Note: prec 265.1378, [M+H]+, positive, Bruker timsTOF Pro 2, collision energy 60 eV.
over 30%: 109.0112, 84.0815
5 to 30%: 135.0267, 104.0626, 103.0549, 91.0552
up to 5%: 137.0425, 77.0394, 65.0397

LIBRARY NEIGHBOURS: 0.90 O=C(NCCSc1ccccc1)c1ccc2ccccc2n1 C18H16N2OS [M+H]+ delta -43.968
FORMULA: C14H20N2OS
DIAGNOSTIC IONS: 84.0815 = tetrahydropyridinium (piperidine type), 77.0394 = phenyl
SMILES: O=C(NCCSc1ccccc1)C1CCCNC1
